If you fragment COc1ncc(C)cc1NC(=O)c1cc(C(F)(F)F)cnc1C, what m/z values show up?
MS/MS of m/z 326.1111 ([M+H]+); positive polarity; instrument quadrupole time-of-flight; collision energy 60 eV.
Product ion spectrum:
MAJOR:
160.0373 [C7H5F3N+]	140.0311 [C7H4F2N+]
MODERATE:
133.0264	113.0202	91.0423	120.0249 [C7H3FN+]	124.0635 [C6H8N2O+]	188.0323 [C8H5F3NO+]	178.0478
MINOR:
148.0312	110.0405	83.0300	96.0687 [C5H8N2+]	95.0613	100.0186 [C7H2N+]	95.0297
Collision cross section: 179.4
